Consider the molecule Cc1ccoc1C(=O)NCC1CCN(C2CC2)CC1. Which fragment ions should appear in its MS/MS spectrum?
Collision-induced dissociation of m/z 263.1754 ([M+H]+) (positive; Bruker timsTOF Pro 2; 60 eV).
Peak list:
68.0497:3 80.0497:3 81.0338:7 82.0652:5 84.0811:3 94.0655:6 96.0807:5 98.0966:4 108.0813:5 109.0288:100 109.0896:3 138.1286:9
